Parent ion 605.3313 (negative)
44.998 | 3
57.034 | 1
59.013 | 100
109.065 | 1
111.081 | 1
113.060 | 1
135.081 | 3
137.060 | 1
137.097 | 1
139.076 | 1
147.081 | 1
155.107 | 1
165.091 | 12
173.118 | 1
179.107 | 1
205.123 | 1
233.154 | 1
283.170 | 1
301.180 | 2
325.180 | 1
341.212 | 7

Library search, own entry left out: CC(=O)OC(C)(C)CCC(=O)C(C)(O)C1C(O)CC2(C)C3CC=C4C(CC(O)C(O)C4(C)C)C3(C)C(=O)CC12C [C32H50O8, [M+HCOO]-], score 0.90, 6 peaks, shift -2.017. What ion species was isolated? [M+HCOO]-. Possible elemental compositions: C31H43F3N4O2 (-1.3 ppm), C32H47F2N2O2P (-2.2 ppm), C24H43F3N10S (-2.5 ppm), C32H48O8 (-3.3 ppm); 109 CHNOPSFCl formulas within 5 ppm. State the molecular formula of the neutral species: C32H48O8. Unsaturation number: 9. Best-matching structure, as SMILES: CC(=O)OC(C)(C)CCC(=O)C(C)(O)C1C(O)CC2(C)C3CC=C4C(CC(O)C(=O)C4(C)C)C3(C)C(=O)CC12C. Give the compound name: Dihydrocucurbitacin b. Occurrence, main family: Cucurbitaceae. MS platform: Orbitrap ID-X. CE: NCE 60.
